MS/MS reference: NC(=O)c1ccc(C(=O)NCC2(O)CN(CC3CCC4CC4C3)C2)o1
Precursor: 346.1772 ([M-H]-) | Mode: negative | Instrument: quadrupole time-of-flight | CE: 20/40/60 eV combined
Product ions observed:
{96.007, 2}
{97.017, 16} [C4H3NO2-]
{98.025, 4} [C4H4NO2-]
{110.024, 16} [C5H4NO2-]
{125.044, 3}
{235.146, 60} [C13H19N2O2-]
{303.172, 11} [C17H23N2O3-]
{346.178, 100} [C18H24N3O4-]
CCS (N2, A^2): 197.6
